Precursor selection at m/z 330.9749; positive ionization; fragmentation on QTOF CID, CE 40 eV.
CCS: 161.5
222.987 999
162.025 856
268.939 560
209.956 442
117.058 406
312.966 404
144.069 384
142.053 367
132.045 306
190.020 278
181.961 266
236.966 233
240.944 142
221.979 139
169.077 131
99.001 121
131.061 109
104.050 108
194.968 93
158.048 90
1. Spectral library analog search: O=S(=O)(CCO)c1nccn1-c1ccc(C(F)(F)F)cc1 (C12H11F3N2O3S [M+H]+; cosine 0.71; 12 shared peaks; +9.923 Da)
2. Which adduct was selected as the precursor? [M+H]+
3. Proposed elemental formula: C11H11BrN2O3S
4. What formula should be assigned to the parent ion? C11H12BrN2O3S+
5. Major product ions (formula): 312.966 C11H10BrN2O2S+; 268.939 C9H6BrN2OS+; 222.987 C9H8BrN2+; 162.025 C8H6N2S+; 144.069 C9H8N2+
6. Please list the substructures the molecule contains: sulfone; alcohol; benzene ring; imidazole; aryl bromide
7. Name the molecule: 2-{[1-(4-bromophenyl)-1H-imidazol-2-yl]sulfonyl}ethan-1-ol
8. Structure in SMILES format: O=S(=O)(CCO)c1nccn1-c1ccc(Br)cc1
